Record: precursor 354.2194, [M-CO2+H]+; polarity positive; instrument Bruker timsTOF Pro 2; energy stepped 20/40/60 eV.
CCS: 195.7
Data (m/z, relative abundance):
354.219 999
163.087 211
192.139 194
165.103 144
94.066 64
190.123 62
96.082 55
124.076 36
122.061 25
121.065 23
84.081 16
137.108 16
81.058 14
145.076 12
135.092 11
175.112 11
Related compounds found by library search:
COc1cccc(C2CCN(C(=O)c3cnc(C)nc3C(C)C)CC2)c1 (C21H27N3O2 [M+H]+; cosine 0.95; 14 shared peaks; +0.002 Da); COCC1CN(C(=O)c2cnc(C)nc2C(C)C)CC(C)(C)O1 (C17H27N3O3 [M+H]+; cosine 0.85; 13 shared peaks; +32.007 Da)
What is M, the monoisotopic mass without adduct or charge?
397.2035
State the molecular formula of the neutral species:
C19H31N3O4S
Annotated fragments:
165.103 C9H13N2O+; 163.087 C9H11N2O+; 124.076 C7H10NO+; 96.082 C6H10N+; 94.066 C6H8N+
Translate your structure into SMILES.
COC1CCCN(C(=O)NCc2ccc(CS(=O)(=O)NC(C)C)cc2)CC1
